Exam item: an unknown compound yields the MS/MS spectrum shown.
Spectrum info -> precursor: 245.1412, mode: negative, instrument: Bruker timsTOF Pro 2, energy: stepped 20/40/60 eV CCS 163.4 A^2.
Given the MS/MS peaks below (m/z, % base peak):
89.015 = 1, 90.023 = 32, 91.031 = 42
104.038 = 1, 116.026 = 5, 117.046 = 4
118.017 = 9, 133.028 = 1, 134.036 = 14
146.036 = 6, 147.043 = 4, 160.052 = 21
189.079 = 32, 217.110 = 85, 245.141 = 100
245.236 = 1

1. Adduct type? [M-H]-
2. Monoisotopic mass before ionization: 246.1481
3. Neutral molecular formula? C13H18N4O
4. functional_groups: amide; tertiary amine; nitrile
5. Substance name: 4-cyano-N-{2-[cyclopropyl(ethyl)amino]ethyl}-1H-pyrrole-2-carboxamide
6. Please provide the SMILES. CCN(CCNC(=O)c1cc(C#N)c[nH]1)C1CC1
